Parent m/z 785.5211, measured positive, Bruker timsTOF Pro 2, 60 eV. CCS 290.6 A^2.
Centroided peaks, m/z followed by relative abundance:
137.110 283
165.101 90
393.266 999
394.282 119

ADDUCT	[2M+H]+
NEUTRAL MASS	392.2576
FORMULA	C24H32N4O
FRAGMENTS	393.266 C24H33N4O+; 165.101 C9H13N2O+
RDBE	11
SMILES	CCc1cccc2c(C3CCN(C(=O)Cc4c(C)nn(CC)c4C)CC3)c[nH]c12
NAME	1-[4-(7-ethyl-1H-indol-3-yl)piperidin-1-yl]-2-(1-ethyl-3,5-dimethyl-1H-pyrazol-4-yl)ethan-1-one
